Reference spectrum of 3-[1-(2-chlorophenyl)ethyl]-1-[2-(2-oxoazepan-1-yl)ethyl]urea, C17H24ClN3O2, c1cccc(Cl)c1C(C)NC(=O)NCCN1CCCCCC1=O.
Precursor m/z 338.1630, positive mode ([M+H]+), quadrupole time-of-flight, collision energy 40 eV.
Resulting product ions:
over 30%: [140.108]
5 to 30%: [139.032 99.056 183.113 165.103]
up to 5%: [87.055 103.055 139.123]
CCS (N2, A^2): 181.3
